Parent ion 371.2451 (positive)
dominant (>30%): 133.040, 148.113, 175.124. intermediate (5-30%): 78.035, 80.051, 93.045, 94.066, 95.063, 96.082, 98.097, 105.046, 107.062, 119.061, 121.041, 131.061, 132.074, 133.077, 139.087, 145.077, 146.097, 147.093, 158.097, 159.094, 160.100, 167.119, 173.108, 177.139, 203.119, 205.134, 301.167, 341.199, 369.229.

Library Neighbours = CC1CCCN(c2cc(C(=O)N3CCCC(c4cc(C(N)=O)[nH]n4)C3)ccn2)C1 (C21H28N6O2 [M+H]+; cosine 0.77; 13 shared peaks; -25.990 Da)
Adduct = [M+H]+
Neutral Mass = 370.2369
Formula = C21H30N4O2
Fragments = 175.124 C11H15N2+, 167.119 C9H15N2O+, 133.040 C7H5N2O+, 107.062 C6H7N2+, 98.097 C6H12N+
Smiles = CC1CCCN(c2cc(C(=O)N3CCC4(CCN(C)C4=O)CC3)ccn2)C1
Instrument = Bruker timsTOF Pro 2
Collision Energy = 60 eV
Ccs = 194.6
